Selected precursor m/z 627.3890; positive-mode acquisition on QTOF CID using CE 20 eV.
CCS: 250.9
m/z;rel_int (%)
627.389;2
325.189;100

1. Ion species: [2M+Na]+
2. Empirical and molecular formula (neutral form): C18H26N2O2
3. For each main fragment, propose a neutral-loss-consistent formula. 325.189 C18H26N2NaO2+
